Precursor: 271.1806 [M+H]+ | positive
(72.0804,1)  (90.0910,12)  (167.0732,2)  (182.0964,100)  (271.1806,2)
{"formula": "C17H22N2O", "smiles": "CN(C)CCOC(C)(c1ccccc1)c1ccccn1", "name": "UNII-WC177DTO9Q", "instrument": "Orbitrap ID-X", "collision_energy": "NCE 20"}
